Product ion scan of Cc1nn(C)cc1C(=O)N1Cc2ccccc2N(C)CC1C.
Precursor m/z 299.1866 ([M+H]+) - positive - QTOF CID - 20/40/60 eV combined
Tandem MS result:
123.056, 100 C6H7N2O+
160.113, 8 C11H14N+
180.114, 13 C9H14N3O+
299.188, 8 C17H23N4O+
CCS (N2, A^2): 168.1
